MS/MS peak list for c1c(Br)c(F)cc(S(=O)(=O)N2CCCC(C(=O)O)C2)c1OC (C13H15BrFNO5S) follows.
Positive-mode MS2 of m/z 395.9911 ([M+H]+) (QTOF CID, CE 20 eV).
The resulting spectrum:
    productMz=266.9128 h=70
    productMz=295.9392 h=105
    productMz=298.0253 h=21
    productMz=349.9863 h=999
    productMz=377.9823 h=353
    productMz=395.9919 h=127
